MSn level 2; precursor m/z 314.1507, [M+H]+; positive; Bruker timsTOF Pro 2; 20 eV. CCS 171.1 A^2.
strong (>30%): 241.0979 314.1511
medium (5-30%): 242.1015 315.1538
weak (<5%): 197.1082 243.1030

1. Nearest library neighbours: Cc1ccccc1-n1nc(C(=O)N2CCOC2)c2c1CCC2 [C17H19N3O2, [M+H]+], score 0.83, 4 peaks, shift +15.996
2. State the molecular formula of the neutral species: C17H19N3O3
3. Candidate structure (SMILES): O=C(C1CCOC1c1nccn1-c1ccccc1)N1CC(O)C1
